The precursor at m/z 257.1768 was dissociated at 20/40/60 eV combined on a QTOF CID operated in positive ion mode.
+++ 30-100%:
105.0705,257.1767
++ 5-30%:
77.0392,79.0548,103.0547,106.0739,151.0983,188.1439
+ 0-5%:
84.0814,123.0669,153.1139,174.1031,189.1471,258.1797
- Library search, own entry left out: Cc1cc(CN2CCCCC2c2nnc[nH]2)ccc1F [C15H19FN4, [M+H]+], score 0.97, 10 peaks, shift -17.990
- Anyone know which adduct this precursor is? [M+H]+
- Candidate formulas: C12H21FN4O (-1.6 ppm), C15H20N4 (+2.8 ppm), C14H25ClN2 (-4.3 ppm), C9H22F2N4O2 (-6.1 ppm), C14H24O4 (+8.1 ppm)
- Give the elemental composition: C15H20N4
- Write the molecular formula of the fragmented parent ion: C15H21N4+
- Substructure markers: 84.0814 = tetrahydropyridinium (piperidine type); 77.0392 = phenyl
- SMILES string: Cc1ccccc1CN1CCCCC1c1nc[nH]n1
